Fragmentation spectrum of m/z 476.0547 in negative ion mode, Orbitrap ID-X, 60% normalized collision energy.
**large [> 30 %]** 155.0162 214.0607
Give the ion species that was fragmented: [M+Cl]-. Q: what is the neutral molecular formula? C18H23N3O4S3. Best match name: 1-{[4-(DIMETHYLCARBAMOYL)THIOPHEN-2-YL]SULFONYL}-N-[(THIOPHEN-2-YL)METHYL]PIPERIDINE-4-CARBOXAMIDE. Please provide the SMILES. CN(C)C(=O)c1csc(S(=O)(=O)N2CCC(C(=O)NCc3cccs3)CC2)c1.
